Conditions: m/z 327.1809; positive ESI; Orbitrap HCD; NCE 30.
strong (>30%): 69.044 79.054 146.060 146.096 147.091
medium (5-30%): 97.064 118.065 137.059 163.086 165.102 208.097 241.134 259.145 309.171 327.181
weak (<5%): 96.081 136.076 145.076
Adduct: [M+H]+
Neutral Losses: H2O (water) to 309.171
Formula: C18H22N4O2
Smiles: O=C(NC1CC(Cn2cccn2)CC1O)c1ccnc2c1CCC2
